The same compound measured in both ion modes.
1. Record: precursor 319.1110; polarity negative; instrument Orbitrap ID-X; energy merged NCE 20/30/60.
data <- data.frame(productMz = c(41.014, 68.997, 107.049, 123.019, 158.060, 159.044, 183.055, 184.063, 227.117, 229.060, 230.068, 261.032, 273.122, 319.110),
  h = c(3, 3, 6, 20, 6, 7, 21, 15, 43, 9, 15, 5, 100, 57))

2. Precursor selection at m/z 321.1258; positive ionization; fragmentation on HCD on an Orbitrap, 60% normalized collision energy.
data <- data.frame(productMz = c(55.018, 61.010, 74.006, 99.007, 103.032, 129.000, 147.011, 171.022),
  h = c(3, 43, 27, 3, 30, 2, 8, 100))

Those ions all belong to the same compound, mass 320.1183 from 319.1110 as [M-H]-; 320.1185 from 321.1258 as [M+H]+.
FORMULA: C16H20N2O3S
FRAGMENTS: from the [M+H]+ precursor, 171.022 C6H7N2O2S+
SMILES: O(CCC)c1ccc(Cc2c(O)nc(SC)[nH]c2=O)cc1C
